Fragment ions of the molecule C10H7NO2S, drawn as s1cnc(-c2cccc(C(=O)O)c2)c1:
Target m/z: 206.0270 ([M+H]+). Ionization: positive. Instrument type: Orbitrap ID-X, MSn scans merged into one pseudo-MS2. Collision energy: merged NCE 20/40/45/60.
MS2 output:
{65.0385 33 | 89.0384 23 | 91.0541 83 | 135.0261 63 | 160.0214 30 | 162.0371 43 | 188.0163 24 | 206.0270 100}
